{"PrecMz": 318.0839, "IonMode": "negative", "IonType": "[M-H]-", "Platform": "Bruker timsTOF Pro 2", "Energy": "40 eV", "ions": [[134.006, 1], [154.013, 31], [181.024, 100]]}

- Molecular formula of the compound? C14H14FN5OS
- Which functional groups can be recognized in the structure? urea; benzene ring; pyrazole; thiazole; aryl fluoride
- What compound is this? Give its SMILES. Cc1cc2sc(NC(=O)NCc3ccnn3C)nc2cc1F
